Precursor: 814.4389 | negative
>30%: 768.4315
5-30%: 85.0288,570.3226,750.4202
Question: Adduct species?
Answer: [M+HCOO]-
Question: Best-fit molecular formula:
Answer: C43H63NO11
Question: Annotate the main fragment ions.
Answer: 768.4315 C43H62NO11-, 750.4202 C43H60NO10-, 570.3226 C36H44NO5-, 85.0288 C4H5O2-
Question: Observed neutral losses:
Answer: CH2O2 (formic acid from the adduct) to 768.4315
Question: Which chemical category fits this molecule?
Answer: Milbemycins
Question: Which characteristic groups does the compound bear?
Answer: lactone; alcohol; methoxy
Question: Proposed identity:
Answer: selamectin
Question: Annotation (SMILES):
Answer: COC1CC(OC2C(C)=CCC3CC(CC4(CCC(C)C(C5CCCCC5)O4)O3)OC(=O)C3C=C(C)C(=NO)C4OCC(=CC=CC2C)C34O)OC(C)C1O
Question: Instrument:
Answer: Orbitrap ID-X
Question: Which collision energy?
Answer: 15% (normalized)
